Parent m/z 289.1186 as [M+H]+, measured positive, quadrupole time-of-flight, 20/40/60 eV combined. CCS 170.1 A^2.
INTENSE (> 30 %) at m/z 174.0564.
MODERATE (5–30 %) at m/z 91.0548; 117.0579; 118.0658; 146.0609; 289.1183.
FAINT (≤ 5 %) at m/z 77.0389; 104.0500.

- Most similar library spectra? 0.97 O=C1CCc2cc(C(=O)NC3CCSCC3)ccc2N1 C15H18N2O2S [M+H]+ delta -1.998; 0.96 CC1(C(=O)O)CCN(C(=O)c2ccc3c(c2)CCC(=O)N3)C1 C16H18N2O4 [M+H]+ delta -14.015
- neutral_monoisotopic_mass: 288.1110
- Formulas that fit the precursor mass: C15H16N2O4 (+1.1 ppm), C9H18F2N2O6 (-6.8 ppm), C9H21ClN2O6 (+8.7 ppm); 39 CHNOPSFCl formulas within 10 ppm
- What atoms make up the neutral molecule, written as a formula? C15H16N2O4
- MS2 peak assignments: 174.0564 C10H8NO2+; 146.0609 C9H8NO+; 118.0658 C8H8N+; 117.0579 C8H7N+; 104.0500 C7H6N+; 91.0548 C7H7+
- Telltale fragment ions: 91.0548 = benzyl/tropylium
- Functional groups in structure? carboxylic acid, amide, lactam, benzene ring, pyrrolidine
- SMILES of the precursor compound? C(=O)(c1ccc2c(c1)CCC(=O)N2)N1CCC(C(=O)O)C1
- Best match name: 1-(2-oxo-1,2,3,4-tetrahydroquinoline-6-carbonyl)pyrrolidine-3-carboxylic acid
